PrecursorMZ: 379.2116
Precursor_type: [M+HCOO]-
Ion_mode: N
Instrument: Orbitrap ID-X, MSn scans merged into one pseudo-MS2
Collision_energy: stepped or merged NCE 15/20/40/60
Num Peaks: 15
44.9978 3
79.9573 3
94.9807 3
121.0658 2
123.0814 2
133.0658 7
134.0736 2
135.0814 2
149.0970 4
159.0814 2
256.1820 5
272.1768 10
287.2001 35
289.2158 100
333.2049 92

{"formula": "C20H30O4", "fragments": "289.2158 C19H29O2-, 287.2001 C19H27O2-, 272.1768 C18H24O2-", "class": "Naphthofurans", "groups": "lactone; alcohol", "smiles": "CC1C2=CC(=O)OC2(O)CC2C1CCC1C(C)(C)CCC(O)C21C", "name": "1,10a-dihydroxy-4,4,7,11b-tetramethyl-1,2,3,4a,5,6,6a,7,11,11a-decahydronaphtho[2,1-f][1]benzofuran-9-one"}
